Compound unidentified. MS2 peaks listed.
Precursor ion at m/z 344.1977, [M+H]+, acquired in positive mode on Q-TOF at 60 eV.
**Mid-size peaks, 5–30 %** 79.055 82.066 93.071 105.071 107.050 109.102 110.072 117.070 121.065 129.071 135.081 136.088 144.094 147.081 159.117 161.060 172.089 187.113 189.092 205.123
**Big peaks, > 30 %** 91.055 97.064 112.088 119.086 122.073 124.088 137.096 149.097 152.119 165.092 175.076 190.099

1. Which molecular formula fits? C19H25N3O3
2. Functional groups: amide; phenol; benzene ring; pyrazole
3. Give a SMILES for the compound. Cc1c(C)c2c(c(C)c1O)CCC(C)(C(=O)N(C)c1ccn(C)n1)O2
4. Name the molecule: 6-hydroxy-N,2,5,7,8-pentamethyl-N-(1-methyl-1H-pyrazol-3-yl)-3,4-dihydro-2H-1-benzopyran-2-carboxamide
